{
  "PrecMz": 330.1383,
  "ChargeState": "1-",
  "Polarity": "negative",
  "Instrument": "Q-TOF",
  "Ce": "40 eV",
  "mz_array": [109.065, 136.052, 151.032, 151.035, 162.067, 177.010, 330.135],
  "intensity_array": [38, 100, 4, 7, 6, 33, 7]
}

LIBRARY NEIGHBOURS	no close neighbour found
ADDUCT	[M-H]-
NEUTRAL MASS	331.1451
CANDIDATE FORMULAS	C10H24Cl2FN7 (+0.5 ppm), C18H22ClN3O (+1.3 ppm), C9H26N5O4PS (+3.8 ppm), C15H26ClN3OS (-8.9 ppm), C9H23F2N7S2 (+9.5 ppm); 43 CHNOPSFCl formulas within 10 ppm
FORMULA	C18H22ClN3O
SMILES	Cc1nn(C(C)C)c(C)c1NC(=O)C1CC1c1ccc(Cl)cc1
